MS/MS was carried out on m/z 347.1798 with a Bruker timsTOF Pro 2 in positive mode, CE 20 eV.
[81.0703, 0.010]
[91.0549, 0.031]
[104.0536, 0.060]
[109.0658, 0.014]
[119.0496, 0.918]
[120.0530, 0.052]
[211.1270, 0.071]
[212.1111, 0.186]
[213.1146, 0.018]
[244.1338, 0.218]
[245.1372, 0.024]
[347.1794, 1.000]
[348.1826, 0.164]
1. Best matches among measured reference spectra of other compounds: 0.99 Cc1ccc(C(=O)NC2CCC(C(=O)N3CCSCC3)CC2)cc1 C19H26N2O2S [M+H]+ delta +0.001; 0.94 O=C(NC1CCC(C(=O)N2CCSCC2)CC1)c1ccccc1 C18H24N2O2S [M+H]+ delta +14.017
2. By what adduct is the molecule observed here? [M+H]+
3. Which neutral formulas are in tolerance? C19H26N2O2S (+3.0 ppm), C16H30N2O2S2 (-6.8 ppm), C12H23FN8OS (+7.4 ppm), C10H25F2N6O3P (+9.1 ppm); 54 CHNOPSFCl formulas within 10 ppm
4. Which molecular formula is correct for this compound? C19H26N2O2S
5. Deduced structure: Cc1cccc(C(=O)NC2CCC(C(=O)N3CCSCC3)CC2)c1
